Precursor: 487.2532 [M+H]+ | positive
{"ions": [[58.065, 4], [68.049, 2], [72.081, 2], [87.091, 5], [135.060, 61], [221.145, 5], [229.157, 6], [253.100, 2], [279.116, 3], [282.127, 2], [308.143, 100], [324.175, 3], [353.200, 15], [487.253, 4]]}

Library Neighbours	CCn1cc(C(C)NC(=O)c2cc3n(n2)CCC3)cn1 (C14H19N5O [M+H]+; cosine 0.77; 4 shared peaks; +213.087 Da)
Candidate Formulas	C26H35FN4O2S (-1.1 ppm), C17H35FN6O9 (+2.0 ppm), C34H31FN2 (-2.5 ppm), C21H39FO11 (-3.5 ppm); 92 CHNOPSFCl formulas within 5 ppm
Formula	C26H35FN4O2S
Smiles	CN(C)C1CN(C2CCc3cccc(F)c32)CC1c1ccc(N2CCN(S(C)(=O)=O)CC2)cc1
Instrument	Orbitrap ID-X
Collision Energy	NCE 30%
